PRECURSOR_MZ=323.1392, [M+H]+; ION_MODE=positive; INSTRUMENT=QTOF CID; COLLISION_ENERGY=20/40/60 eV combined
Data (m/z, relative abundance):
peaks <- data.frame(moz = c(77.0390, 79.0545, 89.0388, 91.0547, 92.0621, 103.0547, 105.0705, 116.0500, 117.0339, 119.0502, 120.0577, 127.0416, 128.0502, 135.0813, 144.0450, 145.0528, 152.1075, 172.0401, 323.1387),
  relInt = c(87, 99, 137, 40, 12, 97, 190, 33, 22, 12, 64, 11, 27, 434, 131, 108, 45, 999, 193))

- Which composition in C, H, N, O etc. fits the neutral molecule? C19H18N2O3
- Tentative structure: COc1ccc(CCNC(=O)c2c[nH]c(=O)c3ccccc23)cc1
